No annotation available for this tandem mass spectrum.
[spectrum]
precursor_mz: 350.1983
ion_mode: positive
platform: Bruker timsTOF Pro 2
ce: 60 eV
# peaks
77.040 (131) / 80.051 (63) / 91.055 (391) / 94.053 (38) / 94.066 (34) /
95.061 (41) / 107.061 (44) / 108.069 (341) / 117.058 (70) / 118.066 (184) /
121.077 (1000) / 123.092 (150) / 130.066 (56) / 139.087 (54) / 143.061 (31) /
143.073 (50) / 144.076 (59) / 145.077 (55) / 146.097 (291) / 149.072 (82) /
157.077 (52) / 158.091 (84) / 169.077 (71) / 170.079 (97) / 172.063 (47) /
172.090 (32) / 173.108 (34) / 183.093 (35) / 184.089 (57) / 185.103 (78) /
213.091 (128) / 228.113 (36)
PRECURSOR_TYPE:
[M+H]+
What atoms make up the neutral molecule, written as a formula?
C20H23N5O
Chemical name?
3-ethyl-N-[5-ethyl-1-(2-methylphenyl)-1H-pyrazol-4-yl]-6-methylpyridazine-4-carboxamide
Can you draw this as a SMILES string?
CCc1nnc(C)cc1C(=O)Nc1cnn(-c2ccccc2C)c1CC
